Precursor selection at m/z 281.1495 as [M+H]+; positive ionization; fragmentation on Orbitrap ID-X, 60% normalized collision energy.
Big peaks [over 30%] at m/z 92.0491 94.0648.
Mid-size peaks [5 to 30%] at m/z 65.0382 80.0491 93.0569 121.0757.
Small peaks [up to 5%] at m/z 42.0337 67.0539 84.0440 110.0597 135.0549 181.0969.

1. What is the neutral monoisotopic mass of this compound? 280.1423
2. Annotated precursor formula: C14H21N2O4+
3. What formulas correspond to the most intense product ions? 121.0757 C7H9N2+; 110.0597 C6H8NO+; 94.0648 C6H8N+; 93.0569 C6H7N+; 92.0491 C6H6N+; 80.0491 C5H6N+; 65.0382 C5H5+
4. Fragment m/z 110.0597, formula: C6H8NO+
5. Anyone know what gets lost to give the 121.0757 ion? C7H12O4
6. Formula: C14H20N2O4
7. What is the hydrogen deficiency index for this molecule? 6
8. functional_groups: carboxylic acid, carbamate, pyridine
9. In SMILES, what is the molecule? CC(C)(C)OC(=O)N(CCC(=O)O)Cc1cccnc1
